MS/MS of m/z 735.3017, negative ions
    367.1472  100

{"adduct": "[2M-H]-", "formula": "C18H22F2N2O4", "instrument": "Bruker timsTOF Pro 2", "collision_energy": "20 eV", "ccs": "255.8"}
